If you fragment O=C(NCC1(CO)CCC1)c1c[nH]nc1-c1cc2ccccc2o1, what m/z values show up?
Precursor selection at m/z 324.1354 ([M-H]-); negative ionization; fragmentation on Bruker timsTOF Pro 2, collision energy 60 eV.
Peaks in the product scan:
m/z (Th) = 101.0399 117.0348 127.0555 129.0349 142.0303 154.0428 155.0500 183.0567 208.0517 220.0519 224.0470
Abund = 29 5 3 36 6 17 18 100 9 2 4
label = [C8H5-] [C8H5O-] - - - - - [C11H7N2O-] [C12H6N3O-] [C13H6N3O-] [C12H6N3O2-]
Collision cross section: 180.3
